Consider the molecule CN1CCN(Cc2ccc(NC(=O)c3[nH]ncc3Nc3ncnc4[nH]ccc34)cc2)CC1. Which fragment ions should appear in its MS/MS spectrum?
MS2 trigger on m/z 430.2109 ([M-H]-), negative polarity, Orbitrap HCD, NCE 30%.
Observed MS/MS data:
[172.0629, 0.03] [199.0735, 0.34](C9H7N6-) [204.1503, 0.09](C12H18N3-) [225.0526, 1.00](C10H5N6O-) [430.2096, 0.28](C22H24N9O-)
